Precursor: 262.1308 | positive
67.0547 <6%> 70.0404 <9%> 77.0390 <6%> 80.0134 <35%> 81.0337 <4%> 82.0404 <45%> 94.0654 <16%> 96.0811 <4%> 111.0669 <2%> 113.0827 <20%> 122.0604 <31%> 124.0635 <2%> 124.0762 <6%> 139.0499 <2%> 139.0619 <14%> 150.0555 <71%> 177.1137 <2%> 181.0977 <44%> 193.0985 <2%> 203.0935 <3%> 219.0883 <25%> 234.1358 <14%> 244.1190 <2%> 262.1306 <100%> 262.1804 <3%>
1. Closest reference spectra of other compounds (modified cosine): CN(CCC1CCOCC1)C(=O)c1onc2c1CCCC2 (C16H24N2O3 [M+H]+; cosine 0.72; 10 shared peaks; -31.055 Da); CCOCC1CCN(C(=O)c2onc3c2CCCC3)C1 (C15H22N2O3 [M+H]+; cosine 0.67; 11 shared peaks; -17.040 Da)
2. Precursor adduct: [M+H]+
3. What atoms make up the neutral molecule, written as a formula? C12H15N5O2
4. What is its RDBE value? 8
5. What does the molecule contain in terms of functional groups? amide
6. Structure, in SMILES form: CN(Cc1nnc[nH]1)C(=O)c1onc2c1CCCC2
7. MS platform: Bruker timsTOF Pro 2
8. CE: 20/40/60 eV combined
9. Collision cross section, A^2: 164.3
